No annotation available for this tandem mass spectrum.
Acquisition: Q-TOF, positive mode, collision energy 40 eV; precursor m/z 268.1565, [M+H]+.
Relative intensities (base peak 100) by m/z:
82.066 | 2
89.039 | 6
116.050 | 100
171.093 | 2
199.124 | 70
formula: C15H17N5
name: 3-{[2-(4H-1,2,4-triazol-3-yl)piperidin-1-yl]methyl}benzonitrile
smiles: N#Cc1cccc(CN2CCCCC2c2nnc[nH]2)c1
